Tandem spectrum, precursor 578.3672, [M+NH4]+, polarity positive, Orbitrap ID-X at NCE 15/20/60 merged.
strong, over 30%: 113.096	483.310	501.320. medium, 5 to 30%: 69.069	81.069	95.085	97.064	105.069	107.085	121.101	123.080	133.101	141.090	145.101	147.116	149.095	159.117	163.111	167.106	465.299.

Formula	C32H48O8
Class	Steroids and steroid derivatives
Name	Dihydrocucurbitacin b
Smiles	CC12C(=O)CC3(C)C(C(C)(O)C(=O)CCC(C)(C)OC(C)=O)C(O)CC3(C)C1CC=C1C2CC(O)C(=O)C1(C)C
Main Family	Cucurbitaceae
